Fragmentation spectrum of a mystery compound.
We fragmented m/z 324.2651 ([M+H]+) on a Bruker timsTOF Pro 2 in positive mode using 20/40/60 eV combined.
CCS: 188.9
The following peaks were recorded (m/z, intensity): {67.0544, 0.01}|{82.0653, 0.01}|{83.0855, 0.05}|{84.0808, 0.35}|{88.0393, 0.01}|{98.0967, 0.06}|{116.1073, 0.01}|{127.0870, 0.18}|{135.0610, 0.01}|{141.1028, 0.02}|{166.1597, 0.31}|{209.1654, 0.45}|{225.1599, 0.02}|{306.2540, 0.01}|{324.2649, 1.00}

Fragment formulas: 209.1654 C12H21N2O+; 166.1597 C11H20N+; 127.0870 C6H11N2O+; 98.0967 C6H12N+; 84.0808 C5H10N+; 83.0855 C6H11+
m/z 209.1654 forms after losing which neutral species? C6H13NO
Characteristic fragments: 84.0808 = tetrahydropyridinium (piperidine type)
Identify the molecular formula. C18H33N3O2
What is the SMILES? CN(CC(O)C1CC1)C(=O)NC1CCCN(C2CCCCC2)C1
